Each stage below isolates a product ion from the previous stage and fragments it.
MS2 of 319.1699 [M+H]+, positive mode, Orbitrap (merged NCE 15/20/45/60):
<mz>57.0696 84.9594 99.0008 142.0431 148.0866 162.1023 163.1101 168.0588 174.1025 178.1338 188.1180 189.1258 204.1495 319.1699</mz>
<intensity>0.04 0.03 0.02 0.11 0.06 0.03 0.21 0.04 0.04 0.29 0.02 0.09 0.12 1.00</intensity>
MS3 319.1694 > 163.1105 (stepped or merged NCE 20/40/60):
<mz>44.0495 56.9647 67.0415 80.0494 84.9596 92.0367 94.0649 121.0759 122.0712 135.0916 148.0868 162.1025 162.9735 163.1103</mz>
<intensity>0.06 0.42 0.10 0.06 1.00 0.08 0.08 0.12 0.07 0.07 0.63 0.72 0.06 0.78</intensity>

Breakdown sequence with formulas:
C15H23N6S+ -(C6H10N3S)-> C9H13N3+
{"formula": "C15H22N6S", "smiles": "c1(N2CCN(c3nnc(C)s3)CC2)ccc(C(C)(C)C)nn1"}
